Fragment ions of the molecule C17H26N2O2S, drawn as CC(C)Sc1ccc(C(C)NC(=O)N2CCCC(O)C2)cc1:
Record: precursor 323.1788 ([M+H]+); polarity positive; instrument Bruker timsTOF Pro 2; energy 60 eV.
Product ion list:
[139.039,45]
[137.043,860]
[135.027,614]
[109.011,503]
[104.062,1000]
[103.054,762]
[97.011,21]
[91.054,147]
[84.081,91]
[78.046,110]
[77.039,221]
Collision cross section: 183.0
